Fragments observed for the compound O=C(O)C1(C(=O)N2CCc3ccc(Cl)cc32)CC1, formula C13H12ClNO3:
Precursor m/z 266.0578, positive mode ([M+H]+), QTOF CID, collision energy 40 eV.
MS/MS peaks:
```
    95.013 : 65 "C5H3O2+"
    113.024 : 81 "C5H5O3+"
    117.058 : 13 "C8H7N+"
    118.066 : 17 "C8H8N+"
    119.073 : 32 "C8H9N+"
    154.042 : 100 "C8H9ClN+"
    162.010 : 38 "C9H5ClN+"
    212.070 : 22 "C13H10NO2+"
```
